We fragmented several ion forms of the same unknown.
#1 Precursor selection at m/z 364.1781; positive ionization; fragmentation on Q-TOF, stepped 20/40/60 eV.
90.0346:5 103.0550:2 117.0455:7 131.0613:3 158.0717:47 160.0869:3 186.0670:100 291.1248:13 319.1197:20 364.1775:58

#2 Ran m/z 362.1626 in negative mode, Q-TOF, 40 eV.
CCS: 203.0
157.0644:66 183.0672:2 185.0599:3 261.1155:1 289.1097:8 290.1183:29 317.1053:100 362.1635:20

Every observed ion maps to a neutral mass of 363.1708 from 364.1781 as [M+H]+; 363.1699 from 362.1626 as [M-H]-.
1. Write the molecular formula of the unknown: C20H21N5O2
2. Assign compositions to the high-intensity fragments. from the [M+H]+ precursor, 319.1197 C18H15N4O2+; 291.1248 C17H15N4O+; 186.0670 C10H8N3O+; 158.0717 C9H8N3+; 90.0346 C6H4N+
3. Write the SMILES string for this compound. Cc1nnc(-c2ccc(C(=O)Nc3ccc(CC(=O)N(C)C)cc3)cc2)[nH]1
